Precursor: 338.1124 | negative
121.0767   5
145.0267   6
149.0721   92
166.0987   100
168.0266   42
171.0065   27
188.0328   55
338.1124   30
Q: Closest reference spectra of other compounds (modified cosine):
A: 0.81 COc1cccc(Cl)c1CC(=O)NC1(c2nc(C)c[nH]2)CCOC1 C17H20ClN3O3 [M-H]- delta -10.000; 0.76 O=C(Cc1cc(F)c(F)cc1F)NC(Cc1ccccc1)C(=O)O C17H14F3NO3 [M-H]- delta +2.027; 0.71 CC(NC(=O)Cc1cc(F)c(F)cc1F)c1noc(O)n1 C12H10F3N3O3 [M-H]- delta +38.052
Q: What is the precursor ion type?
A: [M-H]-
Q: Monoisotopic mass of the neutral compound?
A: 339.1195
Q: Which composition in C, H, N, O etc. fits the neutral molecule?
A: C16H16F3N3O2
Q: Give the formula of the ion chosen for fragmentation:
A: C16H15F3N3O2-
Q: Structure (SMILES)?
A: Cc1c[nH]c(C2(NC(=O)Cc3cc(F)c(F)cc3F)CCOC2)n1
Q: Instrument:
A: Bruker timsTOF Pro 2
Q: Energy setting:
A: 20 eV
Q: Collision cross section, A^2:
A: 176.1
